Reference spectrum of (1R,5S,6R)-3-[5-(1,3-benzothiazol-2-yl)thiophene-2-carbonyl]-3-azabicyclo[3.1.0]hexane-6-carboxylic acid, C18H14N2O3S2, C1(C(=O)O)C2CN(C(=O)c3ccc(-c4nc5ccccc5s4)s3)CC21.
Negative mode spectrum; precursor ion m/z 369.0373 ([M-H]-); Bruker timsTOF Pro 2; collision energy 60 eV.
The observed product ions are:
230.0005 65
215.9913 37
197.0247 31
134.0075 100
Collision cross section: 202.5
